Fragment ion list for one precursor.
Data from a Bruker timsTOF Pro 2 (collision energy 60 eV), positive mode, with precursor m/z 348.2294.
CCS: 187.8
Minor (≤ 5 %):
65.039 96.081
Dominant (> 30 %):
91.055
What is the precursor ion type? [M+H]+
Elemental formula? C19H29N3O3
Compound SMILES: CC(NC(=O)NCC1(CO)COC1)C1CCN(Cc2ccccc2)C1
